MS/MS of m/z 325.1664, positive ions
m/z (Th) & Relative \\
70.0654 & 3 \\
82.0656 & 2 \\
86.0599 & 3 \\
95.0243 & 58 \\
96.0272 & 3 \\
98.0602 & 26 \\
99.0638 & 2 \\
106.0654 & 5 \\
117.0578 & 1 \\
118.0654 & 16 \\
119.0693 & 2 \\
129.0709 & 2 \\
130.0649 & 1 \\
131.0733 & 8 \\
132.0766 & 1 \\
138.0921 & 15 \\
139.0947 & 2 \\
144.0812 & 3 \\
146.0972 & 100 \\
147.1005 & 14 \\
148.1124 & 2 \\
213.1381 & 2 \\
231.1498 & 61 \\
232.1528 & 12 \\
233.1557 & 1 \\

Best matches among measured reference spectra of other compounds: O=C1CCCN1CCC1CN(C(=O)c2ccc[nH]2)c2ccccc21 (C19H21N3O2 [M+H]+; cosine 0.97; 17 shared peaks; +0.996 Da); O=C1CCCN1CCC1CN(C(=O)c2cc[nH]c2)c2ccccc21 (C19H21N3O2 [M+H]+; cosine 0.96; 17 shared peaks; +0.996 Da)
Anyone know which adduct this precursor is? [M+H]+
Elemental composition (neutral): C18H20N4O2
Anything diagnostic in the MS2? 70.0654 = pyrrolinium (proline/pyrrolidine immonium)
What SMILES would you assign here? O=C1CCCN1CCC1CN(C(=O)c2cn[nH]c2)c2ccccc21
MS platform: Bruker timsTOF Pro 2
CE: 40 eV
CCS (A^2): 169.2
